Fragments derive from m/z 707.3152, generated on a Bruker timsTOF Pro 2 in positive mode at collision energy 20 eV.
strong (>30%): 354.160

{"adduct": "[2M+H]+", "formula": "C23H19N3O", "precursor_ion": "C46H39N6O2+", "fragments": "354.160 C23H20N3O+", "rdbe": "16"}
